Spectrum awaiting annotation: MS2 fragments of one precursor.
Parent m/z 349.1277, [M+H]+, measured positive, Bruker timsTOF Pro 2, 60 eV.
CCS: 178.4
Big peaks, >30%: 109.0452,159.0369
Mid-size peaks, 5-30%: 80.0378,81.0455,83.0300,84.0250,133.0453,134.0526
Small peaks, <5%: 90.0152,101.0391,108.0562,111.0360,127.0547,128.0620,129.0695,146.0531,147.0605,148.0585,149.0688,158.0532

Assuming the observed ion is [M+H]+, M is 349.1277 - 1.0073 = 348.1204 Da.
Of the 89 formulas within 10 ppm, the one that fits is C17H15F3N4O (+1.8 ppm, RDBE 11).
Fragment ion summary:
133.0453 C9H6F+, loss of C8H10F2N4O
127.0547 C10H7+, loss of C7H9F3N4O
109.0452 C7H6F+, loss of C10H10F2N4O; fluorobenzyl
Likely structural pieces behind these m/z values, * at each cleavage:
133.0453 *c1ccc(F)cc1C1(*)CC1
127.0547 *c1ccc(C)c(C2(*)CC2)c1
109.0452 *c1cc(F)ccc1C
Name: 5-[5-(difluoromethyl)-1-methyl-1H-pyrazol-3-yl]-3-[1-(5-fluoro-2-methylphenyl)cyclopropyl]-1,2,4-oxadiazole; Formula: C17H15F3N4O; SMILES: Cc1ccc(F)cc1C1(c2noc(-c3cc(C(F)F)n(C)n3)n2)CC1
